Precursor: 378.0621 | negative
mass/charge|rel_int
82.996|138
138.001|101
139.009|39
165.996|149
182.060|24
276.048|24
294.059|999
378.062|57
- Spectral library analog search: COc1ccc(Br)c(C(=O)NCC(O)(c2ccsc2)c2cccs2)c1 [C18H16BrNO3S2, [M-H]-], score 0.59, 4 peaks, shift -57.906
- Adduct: [M-H]-
- Anyone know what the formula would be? C21H17NO2S2
- What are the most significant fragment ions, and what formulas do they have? 294.059 C17H12NO2S-, 165.996 C7H4NO2S-, 82.996 C4H3S-
- What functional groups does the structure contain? amide; alcohol; benzene ring; thiophene
- Elucidated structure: O=C(NCC(O)(c1ccsc1)c1cccs1)c1cccc2ccccc12
- MS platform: Orbitrap ID-X
- CE: stepped or merged NCE 15/20/60
